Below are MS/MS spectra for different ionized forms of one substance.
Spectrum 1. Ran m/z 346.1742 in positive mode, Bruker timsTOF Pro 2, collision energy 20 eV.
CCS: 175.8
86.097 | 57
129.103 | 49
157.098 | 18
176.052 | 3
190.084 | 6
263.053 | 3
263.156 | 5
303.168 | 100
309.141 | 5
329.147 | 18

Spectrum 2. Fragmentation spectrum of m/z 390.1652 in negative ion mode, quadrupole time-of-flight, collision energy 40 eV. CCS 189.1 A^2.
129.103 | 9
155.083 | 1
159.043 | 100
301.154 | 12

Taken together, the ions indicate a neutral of 345.1669 from 346.1742 as [M+H]+; 345.1670 from 390.1652 as [M+HCOO]-.
Q: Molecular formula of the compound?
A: C16H22F3N3O2
Q: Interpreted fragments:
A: from the [M+H]+ precursor, 329.147 C16H20F3N2O2+; 303.168 C15H22F3N2O+; 157.098 C7H13N2O2+; 129.103 C6H13N2O+; 86.097 C5H12N+
Q: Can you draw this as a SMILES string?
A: CC(C)CC(NC(N)=O)C(=O)NCCc1ccc(C(F)(F)F)cc1
